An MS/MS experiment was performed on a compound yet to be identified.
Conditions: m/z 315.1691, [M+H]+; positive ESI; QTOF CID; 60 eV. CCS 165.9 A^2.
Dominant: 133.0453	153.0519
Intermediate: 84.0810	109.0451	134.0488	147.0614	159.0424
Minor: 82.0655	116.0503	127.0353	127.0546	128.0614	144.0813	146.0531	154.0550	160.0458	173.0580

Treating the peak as [M+H]+ leaves a neutral of 315.1691 - 1.0073 = 314.1618 Da.
Accurate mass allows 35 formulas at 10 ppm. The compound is C16H21F3N2O (+3.9 ppm, 6 rings plus double bonds).
Identify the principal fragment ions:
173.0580 C9H8F3+, loss of C7H14N2O
159.0424 C8H6F3+, loss of C8H16N2O
133.0453 C9H6F+, loss of C7H16F2N2O
109.0451 C7H6F+, loss of C9H16F2N2O
84.0810 C5H10N+, loss of C11H12F3NO
Answer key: 1-[2-(aminomethyl)pyrrolidin-1-yl]-3-[2-(trifluoromethyl)phenyl]butan-1-one (C16H21F3N2O); SMILES CC(CC(=O)N1CCCC1CN)c1ccccc1C(F)(F)F
